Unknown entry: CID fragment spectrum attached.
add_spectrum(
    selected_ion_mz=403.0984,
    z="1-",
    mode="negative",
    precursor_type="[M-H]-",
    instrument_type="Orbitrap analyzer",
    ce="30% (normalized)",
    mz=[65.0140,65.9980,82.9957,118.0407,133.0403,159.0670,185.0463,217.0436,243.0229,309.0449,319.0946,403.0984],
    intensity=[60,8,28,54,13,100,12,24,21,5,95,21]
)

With [M-H]- as the ion type, we get M = 403.0984 + 1.0073 = 404.1057.
Even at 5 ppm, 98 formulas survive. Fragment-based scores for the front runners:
C11H18FN10O2PS +0.1 ppm, 100%
C20H16N6O2S +0.3 ppm, 100%
C12H18ClFN10OS -0.4 ppm, 100%
C17H20ClF3N4S +1.8 ppm, 95%
C12H20N8O4S2 +1.9 ppm, 95%
Fragment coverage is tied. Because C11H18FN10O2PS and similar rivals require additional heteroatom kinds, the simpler C20H16N6O2S is chosen (+0.3 ppm; RDBE 16).
Peak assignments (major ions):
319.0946 C16H11N6O2-, loss of C4H4S
243.0229 C12H7N2O2S-, loss of C8H8N4
217.0436 C11H9N2OS-, loss of C9H6N4O
82.9957 C4H3S-, loss of C16H12N6O2
65.0140 C3HN2-, loss of C17H14N4O2S
With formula C20H16N6O2S, the structure that explains the spectrum is Nc1c(C(=O)Nc2cccc(NC(=O)c3cccs3)c2)cnn1-c1ccccn1.
Isomers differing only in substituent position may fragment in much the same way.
